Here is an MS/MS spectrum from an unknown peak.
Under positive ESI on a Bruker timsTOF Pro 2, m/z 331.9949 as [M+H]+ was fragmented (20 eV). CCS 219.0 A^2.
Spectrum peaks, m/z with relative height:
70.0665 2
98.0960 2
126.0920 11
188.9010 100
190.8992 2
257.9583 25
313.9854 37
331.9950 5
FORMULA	C12H14BrNO3S
SMILES	CC(CN(C(=O)c1sccc1Br)C1CC1)C(=O)O
